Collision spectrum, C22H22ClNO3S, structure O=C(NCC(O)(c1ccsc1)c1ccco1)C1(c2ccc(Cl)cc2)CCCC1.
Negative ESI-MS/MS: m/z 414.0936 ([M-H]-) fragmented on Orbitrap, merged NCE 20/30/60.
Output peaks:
strong (>30%): 346.0664 [C18H17ClNO2S-] 165.9959 [C7H4NO2S-] 177.0467 [C11H10Cl-] 330.0892 [C18H17ClNO3-]
medium (5-30%): 414.0926 [C22H21ClNO3S-] 150.0187 [C7H4NO3-] 179.0625 [C11H12Cl-] 138.0012 [C6H4NOS-]
